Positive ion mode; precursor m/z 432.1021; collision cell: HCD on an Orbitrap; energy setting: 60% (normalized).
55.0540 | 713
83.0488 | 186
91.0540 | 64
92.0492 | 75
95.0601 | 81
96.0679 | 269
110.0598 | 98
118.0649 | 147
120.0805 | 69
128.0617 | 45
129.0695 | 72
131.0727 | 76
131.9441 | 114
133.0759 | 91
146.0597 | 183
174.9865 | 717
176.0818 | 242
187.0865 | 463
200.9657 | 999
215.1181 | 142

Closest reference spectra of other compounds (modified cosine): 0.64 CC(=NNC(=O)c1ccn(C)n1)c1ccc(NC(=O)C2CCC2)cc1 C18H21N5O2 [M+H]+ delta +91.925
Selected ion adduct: [M+H]+
Neutral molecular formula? C19H22BrN5O2
Formula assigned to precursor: C19H23BrN5O2+
Anyone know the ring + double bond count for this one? 11
Predicted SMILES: CC(=NNC(=O)c1c(Br)c(C)nn1C)c1cccc(NC(=O)C2CCC2)c1
